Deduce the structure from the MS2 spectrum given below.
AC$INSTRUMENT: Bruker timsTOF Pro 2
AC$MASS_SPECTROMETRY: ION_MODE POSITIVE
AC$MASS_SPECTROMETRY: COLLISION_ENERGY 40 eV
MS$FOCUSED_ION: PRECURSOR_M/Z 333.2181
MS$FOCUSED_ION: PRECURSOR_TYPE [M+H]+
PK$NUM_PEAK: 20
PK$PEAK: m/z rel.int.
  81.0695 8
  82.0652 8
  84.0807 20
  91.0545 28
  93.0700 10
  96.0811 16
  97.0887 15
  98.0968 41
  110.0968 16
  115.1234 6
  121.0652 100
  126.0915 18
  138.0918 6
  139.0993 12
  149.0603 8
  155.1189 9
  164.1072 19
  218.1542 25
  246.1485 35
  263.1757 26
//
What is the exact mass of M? 332.2100
Precursor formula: C19H29N2O3+
For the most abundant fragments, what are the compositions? 246.1485 C15H20NO2+, 121.0652 C8H9O+, 98.0968 C6H12N+
Fragment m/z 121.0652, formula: C8H9O+
From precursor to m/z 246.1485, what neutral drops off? C4H9NO
Deduce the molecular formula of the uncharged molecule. C19H28N2O3
Index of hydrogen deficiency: 7
Structural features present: amide; benzene ring; piperidine
Inferred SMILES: CCCC(=O)NCC1CCCN(C(=O)COc2cccc(C)c2)C1
